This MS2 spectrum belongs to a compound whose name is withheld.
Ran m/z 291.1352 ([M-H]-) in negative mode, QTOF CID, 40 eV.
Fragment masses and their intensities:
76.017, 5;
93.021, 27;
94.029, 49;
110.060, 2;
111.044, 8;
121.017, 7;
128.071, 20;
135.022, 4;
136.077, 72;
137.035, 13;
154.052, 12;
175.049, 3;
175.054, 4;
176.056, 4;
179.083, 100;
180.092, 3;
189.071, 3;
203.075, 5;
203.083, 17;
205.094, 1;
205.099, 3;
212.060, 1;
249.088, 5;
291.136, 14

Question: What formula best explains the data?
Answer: C15H20N2O4
Question: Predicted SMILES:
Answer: CC(C)Oc1ccc(C(=O)NC2CCCC2C(=O)O)cn1
